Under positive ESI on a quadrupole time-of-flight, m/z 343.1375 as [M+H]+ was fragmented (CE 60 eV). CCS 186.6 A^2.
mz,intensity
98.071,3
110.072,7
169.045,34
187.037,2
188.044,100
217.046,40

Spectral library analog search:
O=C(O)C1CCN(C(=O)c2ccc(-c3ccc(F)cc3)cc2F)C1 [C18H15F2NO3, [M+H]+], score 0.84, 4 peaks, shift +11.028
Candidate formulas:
C7H19ClF4N8O (-1.2 ppm), C18H16F2N4O (+2.9 ppm), C11H27N4O2PS2 (-3.2 ppm), C17H18N4O4 (-7.5 ppm), C13H25ClFN2O3P (+7.9 ppm); 66 CHNOPSFCl formulas within 10 ppm
Q: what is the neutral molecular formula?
C18H16F2N4O
MS2 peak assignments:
217.046 C13H7F2O+, 188.044 C12H6F2+, 169.045 C12H6F+
Proposed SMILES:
Cc1nnc(CNC(=O)c2ccc(-c3ccc(F)cc3)cc2F)n1C
